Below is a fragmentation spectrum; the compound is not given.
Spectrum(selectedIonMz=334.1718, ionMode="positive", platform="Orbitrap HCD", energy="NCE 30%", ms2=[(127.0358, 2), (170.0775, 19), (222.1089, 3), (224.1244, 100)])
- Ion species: [M+H]+
- Empirical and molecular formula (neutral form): C18H21F2N3O
- Elucidated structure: Cc1cnc(OCC2CCCN(Cc3cc(F)cc(F)c3)C2)nc1
